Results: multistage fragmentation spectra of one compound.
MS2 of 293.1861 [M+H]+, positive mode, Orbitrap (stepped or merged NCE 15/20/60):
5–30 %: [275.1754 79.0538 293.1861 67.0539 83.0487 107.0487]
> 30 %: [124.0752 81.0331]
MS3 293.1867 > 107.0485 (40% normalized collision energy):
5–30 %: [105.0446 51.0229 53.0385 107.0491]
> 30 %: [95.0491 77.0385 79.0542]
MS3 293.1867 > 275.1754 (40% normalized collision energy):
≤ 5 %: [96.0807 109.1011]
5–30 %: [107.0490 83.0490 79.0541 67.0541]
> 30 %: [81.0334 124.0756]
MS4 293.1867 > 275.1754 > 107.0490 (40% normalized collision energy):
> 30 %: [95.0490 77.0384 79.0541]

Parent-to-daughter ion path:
C16H25N2O3+ -(C9H18N2O2)-> C7H7O+
C16H25N2O3+ -(H2O)-> C16H23N2O2+ -(C9H16N2O)-> C7H7O+
FORMULA	C16H24N2O3
SMILES	O=C(NCCC1CCCCC1O)NC1CC1c1ccco1
